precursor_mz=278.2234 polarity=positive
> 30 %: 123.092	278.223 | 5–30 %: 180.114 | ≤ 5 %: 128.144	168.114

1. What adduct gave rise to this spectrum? [M+H]+
2. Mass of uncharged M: 277.2154
3. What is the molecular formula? C16H27N3O
4. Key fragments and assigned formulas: 180.114 C9H14N3O+; 168.114 C8H14N3O+; 123.092 C7H11N2+
5. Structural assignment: CC(C)C1N(C(=O)C(C)(C)c2cnn(C)c2)CC1(C)C
6. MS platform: Bruker timsTOF Pro 2
7. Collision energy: 20 eV
8. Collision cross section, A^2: 166.6
